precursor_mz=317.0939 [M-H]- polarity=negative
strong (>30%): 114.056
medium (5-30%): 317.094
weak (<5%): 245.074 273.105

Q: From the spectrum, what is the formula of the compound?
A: C16H15FN2O4
Q: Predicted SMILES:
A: O=C(O)C1CCCN1C(=O)Cc1coc(-c2ccc(F)cc2)n1
Q: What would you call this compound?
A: 1-{2-[2-(4-fluorophenyl)-1,3-oxazol-4-yl]acetyl}pyrrolidine-2-carboxylic acid
Q: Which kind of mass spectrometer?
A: Bruker timsTOF Pro 2
Q: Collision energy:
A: 20 eV
Q: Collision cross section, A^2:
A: 248.0
